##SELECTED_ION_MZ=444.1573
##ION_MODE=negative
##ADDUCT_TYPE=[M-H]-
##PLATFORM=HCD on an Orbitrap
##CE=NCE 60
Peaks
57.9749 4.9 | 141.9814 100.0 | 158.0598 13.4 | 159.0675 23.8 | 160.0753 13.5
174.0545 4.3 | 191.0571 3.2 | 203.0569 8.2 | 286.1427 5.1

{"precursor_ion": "C24H27ClNO5-", "formula": "C24H28ClNO5", "groups": "ester, ketone, phenol, methoxy, benzene ring, aryl chloride", "smiles": "COc1cc(C2C(C(=O)OC3CCCCC3)=C(C)NC3=C2C(=O)CCC3)cc(Cl)c1O"}
